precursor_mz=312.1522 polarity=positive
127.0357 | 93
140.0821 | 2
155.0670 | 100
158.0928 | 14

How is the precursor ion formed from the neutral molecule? [M+H]+. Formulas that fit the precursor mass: C17H23ClFNO (-1.0 ppm), C15H19F2N3O2 (+1.3 ppm), C20H22ClN (+2.7 ppm), C10H19F6N3O (+5.4 ppm), C17H26ClNS (-8.1 ppm); 27 CHNOPSFCl formulas within 10 ppm. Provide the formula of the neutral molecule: C15H19F2N3O2. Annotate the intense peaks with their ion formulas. 158.0928 C6H12N3O2+, 155.0670 C9H9F2+, 127.0357 C7H5F2+. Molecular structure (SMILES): CCC(NCc1noc(CCOC)n1)c1ccc(F)cc1F. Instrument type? Bruker timsTOF Pro 2. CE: 20 eV. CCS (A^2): 172.1.
